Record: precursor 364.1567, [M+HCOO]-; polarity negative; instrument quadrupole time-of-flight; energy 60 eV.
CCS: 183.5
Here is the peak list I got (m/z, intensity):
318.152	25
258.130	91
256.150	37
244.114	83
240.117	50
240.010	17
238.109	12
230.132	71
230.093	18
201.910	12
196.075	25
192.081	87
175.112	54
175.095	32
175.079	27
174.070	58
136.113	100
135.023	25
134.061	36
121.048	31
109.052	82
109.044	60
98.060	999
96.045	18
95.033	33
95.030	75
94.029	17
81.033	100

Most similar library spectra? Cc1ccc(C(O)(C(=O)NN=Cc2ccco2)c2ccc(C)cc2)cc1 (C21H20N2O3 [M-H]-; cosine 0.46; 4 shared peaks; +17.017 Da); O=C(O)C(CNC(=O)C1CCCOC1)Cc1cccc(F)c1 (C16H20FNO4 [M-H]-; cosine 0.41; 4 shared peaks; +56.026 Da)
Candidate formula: C18H22FNO3
SMILES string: Fc1ccc(C(C)(C)C2(NC(=O)CC3COC(=O)C3)CC2)cc1
